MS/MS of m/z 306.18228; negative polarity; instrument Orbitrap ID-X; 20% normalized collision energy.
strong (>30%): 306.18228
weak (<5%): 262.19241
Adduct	[M-H]-
Candidate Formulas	C16H25N3O3 (-0.1 ppm), C9H25N9OS (-2.3 ppm), C11H26ClN7O (+2.7 ppm), C10H26N7O2P (+3.2 ppm), C9H22FN9O2 (+4.9 ppm); 7 CHNOPSFCl formulas within 5 ppm
Formula	C16H25N3O3
Fragments	262.19241 C15H24N3O-
Smiles	CC(C)(C)n1cc(C(=O)NC2(C(=O)O)CCCCCC2)cn1
